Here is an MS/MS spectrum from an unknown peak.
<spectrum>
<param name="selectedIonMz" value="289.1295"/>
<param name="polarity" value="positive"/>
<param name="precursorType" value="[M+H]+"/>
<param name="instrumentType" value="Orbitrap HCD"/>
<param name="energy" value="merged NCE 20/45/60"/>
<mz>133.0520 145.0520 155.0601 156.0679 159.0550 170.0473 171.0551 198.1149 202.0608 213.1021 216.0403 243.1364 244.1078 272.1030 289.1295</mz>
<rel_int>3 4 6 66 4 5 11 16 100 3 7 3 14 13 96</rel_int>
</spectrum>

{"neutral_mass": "288.1222", "fragments": "272.1030 C14H14N3O3+, 244.1078 C13H14N3O2+, 202.0608 C10H8N3O2+, 198.1149 C13H14N2+, 156.0679 C10H8N2+", "formula": "C14H16N4O3", "rdbe": "9", "smiles": "CC(C)(CNc1ccnc2c([N+](=O)[O-])cccc12)C(N)=O"}
